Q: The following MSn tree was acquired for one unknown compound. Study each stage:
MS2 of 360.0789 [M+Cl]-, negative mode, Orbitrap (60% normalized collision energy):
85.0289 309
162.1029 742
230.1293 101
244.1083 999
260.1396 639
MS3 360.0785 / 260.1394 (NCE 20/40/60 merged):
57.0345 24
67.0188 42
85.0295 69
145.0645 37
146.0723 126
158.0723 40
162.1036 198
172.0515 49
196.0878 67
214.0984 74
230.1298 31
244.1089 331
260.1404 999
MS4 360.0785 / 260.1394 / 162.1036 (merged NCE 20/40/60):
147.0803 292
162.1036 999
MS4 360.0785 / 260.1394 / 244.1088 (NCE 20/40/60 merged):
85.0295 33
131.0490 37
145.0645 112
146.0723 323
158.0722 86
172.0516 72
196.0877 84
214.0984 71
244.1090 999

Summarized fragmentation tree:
C14H19ClN3O4S-, minus ClHO2S gives C14H18N3O2-, minus C5H6O2 gives C9H12N3-
C14H19ClN3O4S-, minus ClHO2S gives C14H18N3O2-, minus CH4 gives C13H14N3O2-
{"formula": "C14H19N3O4S", "smiles": "Cc1cc2c(cc1NC(=O)C1CCOC1)N(C)S(=O)(=O)N2C"}
